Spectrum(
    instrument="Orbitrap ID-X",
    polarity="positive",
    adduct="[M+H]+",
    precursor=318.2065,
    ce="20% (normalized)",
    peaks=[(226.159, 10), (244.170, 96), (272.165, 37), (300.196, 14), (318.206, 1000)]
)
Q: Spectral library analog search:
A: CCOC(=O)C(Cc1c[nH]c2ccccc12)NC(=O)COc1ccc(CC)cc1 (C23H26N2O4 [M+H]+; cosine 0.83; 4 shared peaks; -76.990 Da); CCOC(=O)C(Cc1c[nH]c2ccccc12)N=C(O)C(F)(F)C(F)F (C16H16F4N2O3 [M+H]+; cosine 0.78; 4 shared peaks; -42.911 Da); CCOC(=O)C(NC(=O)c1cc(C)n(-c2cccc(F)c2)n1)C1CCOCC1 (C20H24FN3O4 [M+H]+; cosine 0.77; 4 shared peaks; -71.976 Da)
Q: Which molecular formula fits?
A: C19H27NO3
Q: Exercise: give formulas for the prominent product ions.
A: 272.165 C17H22NO2+, 244.170 C16H22NO+
Q: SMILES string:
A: CCOC(=O)C12CCC(O)CC1CCN(Cc1ccccc1)C2
Q: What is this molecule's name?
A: ethyl 2-benzyl-6-hydroxyoctahydro-8a(1H)-isoquinolinecarboxylate
